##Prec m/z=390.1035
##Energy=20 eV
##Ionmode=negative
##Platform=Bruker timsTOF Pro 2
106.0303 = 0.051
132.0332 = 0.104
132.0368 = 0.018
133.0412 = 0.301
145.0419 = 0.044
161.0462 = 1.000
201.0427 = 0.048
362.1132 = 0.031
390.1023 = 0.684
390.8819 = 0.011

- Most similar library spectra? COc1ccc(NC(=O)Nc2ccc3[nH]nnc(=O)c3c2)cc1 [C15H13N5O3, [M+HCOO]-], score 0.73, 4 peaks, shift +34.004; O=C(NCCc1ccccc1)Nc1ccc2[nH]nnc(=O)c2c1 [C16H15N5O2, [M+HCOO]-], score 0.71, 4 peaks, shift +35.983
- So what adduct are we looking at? [M-H]-
- Neutral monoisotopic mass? 391.1103
- Which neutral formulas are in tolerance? C20H17N5O2S (+1.2 ppm), C13H19F5N3O3P (+6.0 ppm), C18H27Cl2NO2S (-8.1 ppm), C17H13N9O3 (-8.6 ppm); 140 CHNOPSFCl formulas within 10 ppm
- Composition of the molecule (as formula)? C20H17N5O2S
- Peak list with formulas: 201.0427 C9H5N4O2-; 161.0462 C7H5N4O-
- Molecular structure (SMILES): O=C(COc1ccc(-n2cnnn2)cc1)NC(c1ccccc1)c1cccs1
